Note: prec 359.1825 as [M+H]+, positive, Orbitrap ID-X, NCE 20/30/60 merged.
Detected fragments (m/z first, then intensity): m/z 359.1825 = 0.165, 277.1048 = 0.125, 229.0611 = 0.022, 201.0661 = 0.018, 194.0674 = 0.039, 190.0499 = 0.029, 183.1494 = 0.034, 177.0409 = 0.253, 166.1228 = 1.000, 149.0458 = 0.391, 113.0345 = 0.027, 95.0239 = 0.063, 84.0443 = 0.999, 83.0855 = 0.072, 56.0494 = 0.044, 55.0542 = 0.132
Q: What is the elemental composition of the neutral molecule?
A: C17H22N6O3
Q: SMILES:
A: O=C(Cn1ncn2nccc2c1=O)NC1CC(=O)N(C2CCCCC2)C1
